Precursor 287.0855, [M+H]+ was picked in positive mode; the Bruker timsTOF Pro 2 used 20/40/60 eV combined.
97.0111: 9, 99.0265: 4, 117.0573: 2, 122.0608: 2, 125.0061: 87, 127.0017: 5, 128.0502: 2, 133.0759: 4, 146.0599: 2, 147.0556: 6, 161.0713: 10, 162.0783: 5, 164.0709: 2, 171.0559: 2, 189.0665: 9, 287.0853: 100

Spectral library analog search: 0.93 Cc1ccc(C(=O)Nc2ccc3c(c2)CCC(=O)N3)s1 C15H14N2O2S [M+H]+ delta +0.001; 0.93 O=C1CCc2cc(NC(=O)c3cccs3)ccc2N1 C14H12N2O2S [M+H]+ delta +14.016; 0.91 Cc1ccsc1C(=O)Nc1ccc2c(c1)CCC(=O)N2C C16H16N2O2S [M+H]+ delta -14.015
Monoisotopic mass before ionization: 286.0776
Give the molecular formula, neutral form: C15H14N2O2S
Label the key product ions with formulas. 189.0665 C10H9N2O2+; 162.0783 C9H10N2O+; 161.0713 C9H9N2O+; 147.0556 C8H7N2O+; 133.0759 C8H9N2+; 125.0061 C6H5OS+; 99.0265 C5H7S+; 97.0111 C5H5S+
Give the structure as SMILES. Cc1ccsc1C(=O)Nc1ccc2c(c1)CCC(=O)N2
